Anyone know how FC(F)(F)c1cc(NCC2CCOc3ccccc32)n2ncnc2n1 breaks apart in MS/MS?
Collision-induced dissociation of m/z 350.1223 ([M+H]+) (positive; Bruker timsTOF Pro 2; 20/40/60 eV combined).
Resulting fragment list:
mz	Relative intensity
91.0552	36
107.0500	13
119.0864	10
128.0631	2
129.0703	2
131.0498	3
132.0577	9
147.0813	48
350.1243	100
